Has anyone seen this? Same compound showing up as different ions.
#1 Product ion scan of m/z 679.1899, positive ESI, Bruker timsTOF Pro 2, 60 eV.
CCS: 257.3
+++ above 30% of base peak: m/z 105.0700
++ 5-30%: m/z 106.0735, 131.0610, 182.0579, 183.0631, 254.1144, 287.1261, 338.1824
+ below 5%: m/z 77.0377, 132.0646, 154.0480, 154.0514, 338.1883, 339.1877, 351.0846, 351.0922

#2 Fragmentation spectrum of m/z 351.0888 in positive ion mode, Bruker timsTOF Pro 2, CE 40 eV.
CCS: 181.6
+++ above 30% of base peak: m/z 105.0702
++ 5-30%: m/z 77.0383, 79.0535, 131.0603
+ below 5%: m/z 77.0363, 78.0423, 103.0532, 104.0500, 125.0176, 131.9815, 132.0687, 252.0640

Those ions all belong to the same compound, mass 328.1003 from 679.1899 as [2M+Na]+, 328.0996 from 351.0888 as [M+Na]+.
formula: C16H16N4O2S
fragments: from the [M+Na]+ precursor, 105.0702 C8H9+; 103.0532 C8H7+; 79.0535 C6H7+; 77.0383 C6H5+
smiles: Cc1ccc(CS(=O)(=O)Cc2nnnn2-c2ccccc2)cc1
